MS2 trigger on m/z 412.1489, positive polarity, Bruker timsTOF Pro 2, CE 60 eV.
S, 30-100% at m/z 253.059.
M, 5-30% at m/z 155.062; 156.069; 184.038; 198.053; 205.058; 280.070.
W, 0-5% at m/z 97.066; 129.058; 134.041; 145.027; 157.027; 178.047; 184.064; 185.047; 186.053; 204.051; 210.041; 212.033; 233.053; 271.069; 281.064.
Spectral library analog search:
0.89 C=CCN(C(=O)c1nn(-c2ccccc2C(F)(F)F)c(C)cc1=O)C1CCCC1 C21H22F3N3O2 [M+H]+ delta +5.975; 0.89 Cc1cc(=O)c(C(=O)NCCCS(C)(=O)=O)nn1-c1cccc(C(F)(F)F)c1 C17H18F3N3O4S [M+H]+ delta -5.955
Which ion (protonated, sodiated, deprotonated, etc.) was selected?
[M+H]+
Neutral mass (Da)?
411.1406
Chemical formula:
C19H20F3N3O4
What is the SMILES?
Cc1cc(=O)c(C(=O)NC2(CCO)CCOC2)nn1-c1cccc(C(F)(F)F)c1
